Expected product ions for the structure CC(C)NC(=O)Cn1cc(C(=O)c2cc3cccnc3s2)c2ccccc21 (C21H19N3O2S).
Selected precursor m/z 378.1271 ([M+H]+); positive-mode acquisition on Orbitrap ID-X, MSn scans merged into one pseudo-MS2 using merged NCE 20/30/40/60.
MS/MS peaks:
-----
(162.001 100) C8H4NOS+
(134.006 49) C7H4NS+
(90.034 30)
(63.023 14)
(106.995 13)
(148.021 9)
(152.016 5)
(378.127 4) C21H20N3O2S+
(64.018 3) C4H2N+
-----
